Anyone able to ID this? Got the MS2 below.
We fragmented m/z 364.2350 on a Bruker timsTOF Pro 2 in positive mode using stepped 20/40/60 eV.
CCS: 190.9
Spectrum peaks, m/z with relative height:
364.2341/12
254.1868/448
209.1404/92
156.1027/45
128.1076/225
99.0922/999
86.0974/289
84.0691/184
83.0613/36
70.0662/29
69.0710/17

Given [M+H]+, one obtains M = 364.2350 - 1.0073 = 363.2277 Da.
20 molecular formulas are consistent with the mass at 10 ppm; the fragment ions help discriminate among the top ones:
C15H30FN5O4 -1.3 ppm, 100%
C18H29N5O3 +1.9 ppm, 100%
C16H34N3O4P -2.7 ppm, 100%
C12H30N9O2P +4.7 ppm, 100%
Tied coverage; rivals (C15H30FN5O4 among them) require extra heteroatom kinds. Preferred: C18H29N5O3, +1.9 ppm, RDBE 7.
Breaking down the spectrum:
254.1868 C13H24N3O2+, loss of C5H6N2O
209.1404 C10H17N4O+, loss of C8H13NO2
156.1027 C8H14NO2+, loss of C10H16N4O
128.1076 C7H14NO+, loss of C11H16N4O2
99.0922 C5H11N2+, loss of C13H19N3O3
86.0974 C5H12N+, loss of C13H18N4O3; leucine/isoleucine immonium
84.0691 C4H8N2+, loss of C14H22N3O3
83.0613 C4H7N2+, loss of C14H23N3O3
Parts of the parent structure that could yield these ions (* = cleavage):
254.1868 *C1CN(C(=O)C(NC(C)=O)C(C)CC)CCN1C
209.1404 *N1CCN(C)C(c2nc(C3CC3)no2)C1
156.1027 *C(=O)C(NC(C)=O)C(C)CC
128.1076 *C(NC(C)=O)C(C)CC
Structure: CCC(C)C(NC(C)=O)C(=O)N1CCN(C)C(c2nc(C3CC3)no2)C1 (C18H29N5O3).
